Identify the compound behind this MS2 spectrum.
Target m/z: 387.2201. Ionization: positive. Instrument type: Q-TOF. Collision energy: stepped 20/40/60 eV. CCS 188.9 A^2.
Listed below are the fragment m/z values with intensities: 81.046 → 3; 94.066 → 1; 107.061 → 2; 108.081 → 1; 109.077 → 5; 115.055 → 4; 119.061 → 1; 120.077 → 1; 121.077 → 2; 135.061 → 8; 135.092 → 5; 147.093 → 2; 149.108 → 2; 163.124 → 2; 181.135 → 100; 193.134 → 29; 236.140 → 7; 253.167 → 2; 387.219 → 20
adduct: [M+H]+
formula: C21H27FN4O2
smiles: CCn1nccc1C1OCCCC1CNC(=O)NC1c2ccccc2CC1F
